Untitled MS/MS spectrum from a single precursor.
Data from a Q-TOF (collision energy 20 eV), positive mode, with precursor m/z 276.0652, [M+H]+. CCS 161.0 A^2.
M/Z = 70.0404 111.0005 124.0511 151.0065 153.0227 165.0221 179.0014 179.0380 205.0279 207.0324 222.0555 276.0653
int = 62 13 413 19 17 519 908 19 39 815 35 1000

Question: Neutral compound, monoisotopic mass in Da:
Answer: 275.0574
Question: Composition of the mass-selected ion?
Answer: C12H11ClN5O+
Question: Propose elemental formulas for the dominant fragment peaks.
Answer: 207.0324 C10H8ClN2O+, 179.0014 C8H4ClN2O+, 165.0221 C8H6ClN2+, 70.0404 C2H4N3+
Question: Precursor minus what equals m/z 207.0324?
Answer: C2H3N3
Question: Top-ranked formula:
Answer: C12H10ClN5O
Question: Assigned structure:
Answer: Clc1ccccc1-c1noc(CCn2cncn2)n1
